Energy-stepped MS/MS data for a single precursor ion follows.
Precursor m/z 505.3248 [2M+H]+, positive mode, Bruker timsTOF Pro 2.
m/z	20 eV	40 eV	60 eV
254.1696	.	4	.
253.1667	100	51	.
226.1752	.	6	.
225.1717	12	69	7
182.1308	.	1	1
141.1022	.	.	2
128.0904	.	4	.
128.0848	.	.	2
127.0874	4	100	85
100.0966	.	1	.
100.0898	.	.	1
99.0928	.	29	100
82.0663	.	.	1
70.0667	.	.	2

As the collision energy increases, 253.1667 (C12H21N4O2+) gives way to 99.0928 (C5H11N2+) as the dominant ion.
{"formula": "C12H20N4O2", "smiles": "CC1C(=O)NCCN1Cc1nnc(C(C)(C)C)o1"}
